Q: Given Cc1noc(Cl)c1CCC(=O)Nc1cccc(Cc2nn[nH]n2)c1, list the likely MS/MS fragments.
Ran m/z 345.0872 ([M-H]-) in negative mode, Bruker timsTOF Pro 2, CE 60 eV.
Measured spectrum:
[92.9983,0.06]; [94.0289,0.06] <C5H4NO->; [108.0464,0.06] <C6H6NO->; [118.0659,1.00] <C8H8N->; [119.0487,0.08] <C8H7O->; [131.0593,0.06]; [140.0497,0.06] <C10H6N->; [145.0403,0.07]; [154.0531,0.15]; [157.0403,0.29]; [200.0625,0.07]; [212.0869,0.06]
